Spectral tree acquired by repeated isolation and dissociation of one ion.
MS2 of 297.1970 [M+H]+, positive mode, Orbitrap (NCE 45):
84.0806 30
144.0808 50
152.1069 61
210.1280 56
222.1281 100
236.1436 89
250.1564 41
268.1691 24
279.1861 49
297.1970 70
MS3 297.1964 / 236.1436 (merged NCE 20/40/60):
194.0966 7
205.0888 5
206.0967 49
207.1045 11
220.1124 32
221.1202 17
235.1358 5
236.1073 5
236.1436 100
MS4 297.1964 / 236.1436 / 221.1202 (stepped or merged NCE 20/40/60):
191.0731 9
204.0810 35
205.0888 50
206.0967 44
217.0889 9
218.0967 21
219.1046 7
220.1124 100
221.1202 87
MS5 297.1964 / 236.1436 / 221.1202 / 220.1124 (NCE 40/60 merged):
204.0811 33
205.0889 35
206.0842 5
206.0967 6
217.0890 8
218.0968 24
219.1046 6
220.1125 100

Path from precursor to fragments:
C19H25N2O+, minus C2H7NO gives C17H18N+, minus CH3 gives C16H15N+, minus H gives C16H14N+
Give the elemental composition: C19H24N2O
Identify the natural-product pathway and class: Alkaloids / Tryptophan alkaloids / Aspidosperma type
Canonical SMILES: CCC12CCCN3CCc4c(n(c5ccccc45)C(O)C1)C32
Name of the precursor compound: 14-Isoeburnamine
